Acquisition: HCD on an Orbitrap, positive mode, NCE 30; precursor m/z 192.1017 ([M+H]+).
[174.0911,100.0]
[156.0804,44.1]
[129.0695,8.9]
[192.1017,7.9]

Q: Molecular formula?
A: C11H13NO2
Q: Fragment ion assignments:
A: 174.0911 C11H12NO+, 156.0804 C11H10N+, 129.0695 C10H9+
Q: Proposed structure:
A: O=C(O)c1ccccc1N1CCCC1
